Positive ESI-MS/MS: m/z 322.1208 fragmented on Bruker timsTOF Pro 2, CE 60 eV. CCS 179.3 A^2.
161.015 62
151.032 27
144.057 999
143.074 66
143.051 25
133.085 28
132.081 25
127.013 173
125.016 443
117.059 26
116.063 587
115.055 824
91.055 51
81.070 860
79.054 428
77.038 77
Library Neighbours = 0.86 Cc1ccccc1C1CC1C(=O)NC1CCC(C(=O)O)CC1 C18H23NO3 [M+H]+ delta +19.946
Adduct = [M+H]+
Formula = C17H20ClNO3
Fragments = 125.016 C7H6Cl+, 116.063 C9H8+, 115.055 C9H7+, 81.070 C6H9+, 79.054 C6H7+
Smiles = C(=O)(O)C1CCC(NC(=O)C2CC2c2ccccc2Cl)CC1
Name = 4-[2-(2-chlorophenyl)cyclopropaneamido]cyclohexane-1-carboxylic acid
